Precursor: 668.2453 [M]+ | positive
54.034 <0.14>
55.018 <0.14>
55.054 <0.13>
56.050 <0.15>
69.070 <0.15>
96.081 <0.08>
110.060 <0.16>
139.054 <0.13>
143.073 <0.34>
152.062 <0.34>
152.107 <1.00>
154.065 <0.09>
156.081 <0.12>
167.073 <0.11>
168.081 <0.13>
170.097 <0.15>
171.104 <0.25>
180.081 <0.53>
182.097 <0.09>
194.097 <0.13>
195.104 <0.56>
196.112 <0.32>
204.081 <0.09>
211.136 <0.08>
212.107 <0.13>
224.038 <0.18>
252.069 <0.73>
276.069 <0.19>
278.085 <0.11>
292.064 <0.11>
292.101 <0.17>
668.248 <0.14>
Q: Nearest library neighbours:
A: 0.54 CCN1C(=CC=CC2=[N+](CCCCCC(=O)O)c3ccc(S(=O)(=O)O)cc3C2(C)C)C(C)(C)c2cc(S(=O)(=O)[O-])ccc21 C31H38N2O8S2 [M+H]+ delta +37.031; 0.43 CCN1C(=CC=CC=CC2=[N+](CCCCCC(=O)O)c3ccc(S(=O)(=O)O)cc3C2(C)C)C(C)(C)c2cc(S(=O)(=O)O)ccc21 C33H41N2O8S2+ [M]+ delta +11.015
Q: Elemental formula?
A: C34H42N3O7S2+
Q: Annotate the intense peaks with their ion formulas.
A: 292.101 C15H18NO3S+; 276.069 C14H14NO3S+; 252.069 C12H14NO3S+; 224.038 C10H10NO3S+; 152.107 C9H14NO+; 110.060 C6H8NO+; 69.070 C5H9+; 56.050 C3H6N+
Q: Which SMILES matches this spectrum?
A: C#CCNC(=O)CCCCC[N+]1=C(C=CC=C2N(CC)c3ccc(S(=O)(=O)O)cc3C2(C)C)C(C)(C)c2cc(S(=O)(=O)O)ccc21
Q: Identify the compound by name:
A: Cy3-YNE
Q: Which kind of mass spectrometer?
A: Orbitrap ID-X, MSn scans merged into one pseudo-MS2
Q: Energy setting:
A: merged NCE 20/40/45/60
